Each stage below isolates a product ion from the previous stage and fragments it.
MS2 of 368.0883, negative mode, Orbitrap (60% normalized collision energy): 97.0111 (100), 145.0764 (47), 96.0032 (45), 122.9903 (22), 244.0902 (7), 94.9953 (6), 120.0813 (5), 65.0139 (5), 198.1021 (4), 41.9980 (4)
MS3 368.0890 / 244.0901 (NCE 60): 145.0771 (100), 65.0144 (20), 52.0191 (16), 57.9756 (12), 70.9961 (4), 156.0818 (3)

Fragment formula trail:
C19H18N3OS2-, minus C6H4OS gives C13H14N3S-
1. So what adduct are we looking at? [M-H]-
2. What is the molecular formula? C19H19N3OS2
3. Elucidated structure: Cc1cccc(-n2nc3c(c2NC(=O)Cc2cccs2)CSC3)c1C
